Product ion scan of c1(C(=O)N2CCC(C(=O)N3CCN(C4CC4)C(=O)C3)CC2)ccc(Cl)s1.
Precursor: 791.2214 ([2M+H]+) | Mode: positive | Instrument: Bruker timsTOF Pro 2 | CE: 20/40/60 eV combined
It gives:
141.103 14.8 (C7H13N2O+) / 144.952 10.8 (C5H2ClOS+) / 228.024 12.2 (C10H11ClNOS+) / 256.020 9.4 (C11H11ClNO2S+) / 278.151 13.5 (C14H20N3O3+) / 396.114 100.0 (C18H23ClN3O3S+)
